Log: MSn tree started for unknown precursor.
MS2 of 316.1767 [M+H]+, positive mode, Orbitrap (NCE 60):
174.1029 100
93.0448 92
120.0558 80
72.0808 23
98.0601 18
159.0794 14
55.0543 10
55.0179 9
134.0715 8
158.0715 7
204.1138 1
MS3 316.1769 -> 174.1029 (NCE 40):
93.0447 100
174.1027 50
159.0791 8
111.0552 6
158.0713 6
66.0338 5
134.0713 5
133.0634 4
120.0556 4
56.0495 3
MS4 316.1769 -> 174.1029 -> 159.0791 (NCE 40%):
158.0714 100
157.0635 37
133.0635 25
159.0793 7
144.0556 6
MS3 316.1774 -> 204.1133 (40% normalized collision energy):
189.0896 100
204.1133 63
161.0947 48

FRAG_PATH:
C16H22N5O2+ -(C6H10N2O2)-> C10H12N3+ -(CH3)-> C9H9N3+
{"formula": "C16H21N5O2", "smiles": "CC(C)C(NC(=O)C1CCCC(=O)N1)c1nnc2ccccn12"}
